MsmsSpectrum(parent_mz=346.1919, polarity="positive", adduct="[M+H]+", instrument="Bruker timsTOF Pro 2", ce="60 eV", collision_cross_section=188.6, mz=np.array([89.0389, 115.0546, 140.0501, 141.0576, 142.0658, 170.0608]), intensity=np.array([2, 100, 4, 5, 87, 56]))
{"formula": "C22H23N3O", "groups": "amide, benzene ring, pyridine, piperidine", "smiles": "Cc1ccc2cccc(C(=O)N3CCC(Cc4ccccn4)CC3)c2n1"}
